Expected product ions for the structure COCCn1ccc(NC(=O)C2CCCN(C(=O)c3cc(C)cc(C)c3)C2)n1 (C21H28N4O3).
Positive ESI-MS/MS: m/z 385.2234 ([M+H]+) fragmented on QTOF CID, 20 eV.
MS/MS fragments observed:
peakList <- data.frame(MZ = c(244.1339, 385.2242, 133.0652, 216.1391, 235.1562, 256.1450, 367.2136),
  ab = c(1000, 800, 293, 64, 58, 28, 22))
Ion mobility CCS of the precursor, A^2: 198.9
